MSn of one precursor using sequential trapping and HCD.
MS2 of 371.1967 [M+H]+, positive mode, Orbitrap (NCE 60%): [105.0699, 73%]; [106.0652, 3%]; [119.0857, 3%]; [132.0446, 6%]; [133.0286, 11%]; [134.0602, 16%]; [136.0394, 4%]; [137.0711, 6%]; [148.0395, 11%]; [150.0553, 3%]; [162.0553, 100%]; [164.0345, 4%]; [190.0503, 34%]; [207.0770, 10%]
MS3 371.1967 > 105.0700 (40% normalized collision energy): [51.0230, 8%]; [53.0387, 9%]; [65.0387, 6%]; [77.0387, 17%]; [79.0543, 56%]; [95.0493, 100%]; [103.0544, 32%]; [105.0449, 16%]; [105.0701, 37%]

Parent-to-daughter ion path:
C21H27N2O4+ -(C13H18N2O4)-> C8H9+
1. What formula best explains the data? C21H26N2O4
2. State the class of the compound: Organoheterocyclic compounds > Benzoxazines > Benzoxazinones
3. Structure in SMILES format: Cc1ccccc1CC(C)(C)NCC(O)c1ccc(O)c2c1OCC(=O)N2
